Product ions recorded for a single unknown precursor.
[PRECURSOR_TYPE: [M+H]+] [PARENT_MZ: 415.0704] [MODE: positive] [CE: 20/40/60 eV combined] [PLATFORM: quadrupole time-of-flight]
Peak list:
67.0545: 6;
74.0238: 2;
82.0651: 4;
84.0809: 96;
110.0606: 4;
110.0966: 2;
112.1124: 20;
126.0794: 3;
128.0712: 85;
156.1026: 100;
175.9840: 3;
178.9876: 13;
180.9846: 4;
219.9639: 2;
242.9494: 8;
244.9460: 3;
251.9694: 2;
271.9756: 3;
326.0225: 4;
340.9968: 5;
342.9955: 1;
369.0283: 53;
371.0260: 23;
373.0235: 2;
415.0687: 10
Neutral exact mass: 414.0628. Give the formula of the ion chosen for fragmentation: C15H19ClF3N2O4S+. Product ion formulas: 156.1026 C8H14NO2+, 128.0712 C6H10NO2+, 84.0809 C5H10N+. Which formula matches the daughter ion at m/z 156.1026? C8H14NO2+. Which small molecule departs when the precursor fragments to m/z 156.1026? C7H5ClF3NO2S. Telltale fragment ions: 84.0809 = tetrahydropyridinium (piperidine type). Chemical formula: C15H18ClF3N2O4S. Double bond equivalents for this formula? 6. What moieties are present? sulfonamide; carbamate; benzene ring; piperidine; trifluoromethyl; aryl chloride. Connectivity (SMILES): CCOC(=O)N1CCC(NS(=O)(=O)c2ccc(Cl)cc2C(F)(F)F)CC1.
